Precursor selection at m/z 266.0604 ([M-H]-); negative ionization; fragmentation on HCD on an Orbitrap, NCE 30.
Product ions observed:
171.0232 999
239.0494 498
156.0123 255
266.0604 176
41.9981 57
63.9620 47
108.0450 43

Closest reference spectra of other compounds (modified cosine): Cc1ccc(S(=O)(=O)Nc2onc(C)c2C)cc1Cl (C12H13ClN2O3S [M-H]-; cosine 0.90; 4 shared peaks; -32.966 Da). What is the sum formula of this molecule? C11H13N3O3S. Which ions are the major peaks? 239.0494 C10H11N2O3S-, 171.0232 C6H7N2O2S-, 156.0123 C6H6NO2S-, 63.9620 O2S-. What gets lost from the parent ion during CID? CHN (hydrogen cyanide) to 239.0494. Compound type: Benzenesulfonamides. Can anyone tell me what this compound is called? sulfisoxazole. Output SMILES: Cc1noc(NS(=O)(=O)c2ccc(N)cc2)c1C.
